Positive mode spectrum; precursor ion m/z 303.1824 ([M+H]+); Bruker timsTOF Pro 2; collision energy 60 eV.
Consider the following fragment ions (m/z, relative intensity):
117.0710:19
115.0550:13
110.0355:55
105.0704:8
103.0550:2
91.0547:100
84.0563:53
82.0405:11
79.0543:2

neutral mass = 302.1743
precursor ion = C16H23N4O2+
fragments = 117.0710 C9H9+; 115.0550 C9H7+; 110.0355 C4H4N3O+; 91.0547 C7H7+; 84.0563 C3H6N3+
diagnostic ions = 91.0547 = benzyl/tropylium
formula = C16H22N4O2
rdbe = 8
groups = alcohol; urea; benzene ring; pyrazole
smiles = CC(C)n1nccc1NC(=O)NC(CO)Cc1ccccc1
